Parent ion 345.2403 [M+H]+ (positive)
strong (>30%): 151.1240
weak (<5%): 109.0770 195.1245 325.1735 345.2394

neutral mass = 344.2325
candidate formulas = C18H28N6O (+1.6 ppm), C13H28F4N6 (+5.4 ppm), C15H32N6OS (-8.2 ppm); 18 CHNOPSFCl formulas within 10 ppm
formula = C18H28N6O
groups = methoxy, tertiary amine, piperazine, pyrazole
smiles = COc1cncc(N2CCN(Cc3cn(C)nc3C(C)(C)C)CC2)n1
instrument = Bruker timsTOF Pro 2
collision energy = 20 eV
ccs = 188.5
